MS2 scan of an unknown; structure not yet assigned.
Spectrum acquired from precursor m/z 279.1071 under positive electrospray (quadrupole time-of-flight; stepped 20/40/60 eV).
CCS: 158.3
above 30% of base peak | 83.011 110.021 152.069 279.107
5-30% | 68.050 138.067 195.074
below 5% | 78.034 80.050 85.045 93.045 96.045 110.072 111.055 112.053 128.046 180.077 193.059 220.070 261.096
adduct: [M+H]+
neutral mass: 278.0991
formula: C10H13F3N4O2
groups: amide, secondary amine, trifluoromethyl
smiles: Cc1nc(C(=O)NC2CC(NCC(F)(F)F)C2)no1
